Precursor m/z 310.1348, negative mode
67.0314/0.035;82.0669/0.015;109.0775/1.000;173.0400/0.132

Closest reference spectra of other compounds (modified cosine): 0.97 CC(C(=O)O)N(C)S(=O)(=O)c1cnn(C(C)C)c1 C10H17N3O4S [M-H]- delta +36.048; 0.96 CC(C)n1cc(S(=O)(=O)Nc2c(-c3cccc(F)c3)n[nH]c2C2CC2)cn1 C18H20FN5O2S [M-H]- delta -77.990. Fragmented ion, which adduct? [M-H]-. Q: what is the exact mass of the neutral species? 311.1416. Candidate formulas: C13H27ClNO3P (+1.2 ppm), C13H21N5O2S (+1.5 ppm), C12H26ClN3O2S (-4.3 ppm); 28 CHNOPSFCl formulas within 10 ppm. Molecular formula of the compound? C13H21N5O2S. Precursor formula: C13H20N5O2S-. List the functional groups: sulfonamide; pyrazole. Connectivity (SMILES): CC(C)n1cc(S(=O)(=O)Nc2cnn(C(C)(C)C)c2)cn1. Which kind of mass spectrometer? Bruker timsTOF Pro 2. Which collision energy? 60 eV. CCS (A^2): 178.1.
